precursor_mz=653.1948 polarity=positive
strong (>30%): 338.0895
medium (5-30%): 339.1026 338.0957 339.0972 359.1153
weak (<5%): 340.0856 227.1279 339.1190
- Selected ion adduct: [2M+Na]+
- Molecule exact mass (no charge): 315.1041
- Elemental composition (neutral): C16H17N3O2S
- MS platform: Bruker timsTOF Pro 2
- Energy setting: 40 eV
- Collision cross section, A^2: 244.5
